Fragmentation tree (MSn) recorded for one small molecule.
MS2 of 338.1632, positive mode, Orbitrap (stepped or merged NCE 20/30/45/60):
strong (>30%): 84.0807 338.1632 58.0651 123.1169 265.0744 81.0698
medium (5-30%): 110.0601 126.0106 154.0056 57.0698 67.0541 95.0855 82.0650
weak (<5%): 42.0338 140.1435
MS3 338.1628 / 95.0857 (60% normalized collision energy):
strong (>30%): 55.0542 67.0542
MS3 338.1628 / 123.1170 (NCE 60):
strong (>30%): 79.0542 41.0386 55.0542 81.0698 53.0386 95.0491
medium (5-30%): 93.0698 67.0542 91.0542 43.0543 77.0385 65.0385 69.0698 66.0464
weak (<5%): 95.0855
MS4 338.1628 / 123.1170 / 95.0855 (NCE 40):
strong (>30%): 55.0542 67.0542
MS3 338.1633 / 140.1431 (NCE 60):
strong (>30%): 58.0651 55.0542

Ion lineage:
C17H25ClN3O2+, minus C10H14ClN3O2 gives C7H11+
C17H25ClN3O2+, minus C8H10ClN3O2 gives C9H15+, minus C2H4 gives C7H11+
C17H25ClN3O2+, minus C8H7ClN2O2 gives C9H18N+
- Precursor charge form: [M+H]+
- Deduce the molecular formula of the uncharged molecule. C17H24ClN3O2
- Predicted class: Amino acids, peptides, and analogues
- Which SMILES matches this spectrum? CC1(C)CC(NC(=O)C(=O)Nc2ccc(Cl)cc2)CC(C)(C)N1
